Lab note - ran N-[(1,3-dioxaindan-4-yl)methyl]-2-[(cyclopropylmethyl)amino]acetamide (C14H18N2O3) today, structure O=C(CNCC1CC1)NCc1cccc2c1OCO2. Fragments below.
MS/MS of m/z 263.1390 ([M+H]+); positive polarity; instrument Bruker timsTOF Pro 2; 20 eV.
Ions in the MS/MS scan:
# abundant, > 30 %
135.0445 [C8H7O2+]
# less abundant, 5–30 %
84.0806 [C5H10N+], 152.0714 [C8H10NO2+], 189.0914, 209.0926 [C10H13N2O3+], 263.1391 [C14H19N2O3+]
# low abundance, ≤ 5 %
159.0806
